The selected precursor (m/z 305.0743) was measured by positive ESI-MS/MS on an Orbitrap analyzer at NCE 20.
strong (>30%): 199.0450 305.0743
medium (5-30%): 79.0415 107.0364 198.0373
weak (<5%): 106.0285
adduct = [M+H]+
formula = C18H12N2OS
name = 10H-phenothiazin-10-yl(pyridin-4-yl)methanone
smiles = O=C(c1ccncc1)N1c2ccccc2Sc2ccccc21
